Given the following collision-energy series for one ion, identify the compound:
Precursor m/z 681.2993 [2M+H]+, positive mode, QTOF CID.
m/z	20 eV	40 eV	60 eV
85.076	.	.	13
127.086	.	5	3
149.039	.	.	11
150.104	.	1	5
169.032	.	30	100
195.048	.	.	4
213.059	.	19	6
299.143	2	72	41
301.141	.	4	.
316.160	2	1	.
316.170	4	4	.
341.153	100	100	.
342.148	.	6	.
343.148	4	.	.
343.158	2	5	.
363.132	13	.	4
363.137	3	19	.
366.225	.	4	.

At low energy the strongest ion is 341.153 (C16H25N2O4S+), but at high energy 169.032 (C8H9O2S+) outgrows it.
1. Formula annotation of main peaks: 341.153 C16H25N2O4S+, 213.059 C10H13O3S+, 169.032 C8H9O2S+, 85.076 C4H9N2+
2. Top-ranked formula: C16H24N2O4S
3. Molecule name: 1-[4-(2-ethoxy-4,5-dimethylbenzenesulfonyl)piperazin-1-yl]ethan-1-one
4. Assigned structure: CCOc1cc(C)c(C)cc1S(=O)(=O)N1CCN(C(C)=O)CC1
